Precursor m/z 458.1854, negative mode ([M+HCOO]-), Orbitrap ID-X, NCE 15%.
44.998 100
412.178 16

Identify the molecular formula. C23H28ClN3O2. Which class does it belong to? Benzene and substituted derivatives / Benzoyl derivatives. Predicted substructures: amide; aniline nitrogen; benzene ring; piperidine; aryl chloride. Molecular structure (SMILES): CN(CCCNC(=O)C1CCCN(C(=O)c2cccc(Cl)c2)C1)c1ccccc1.
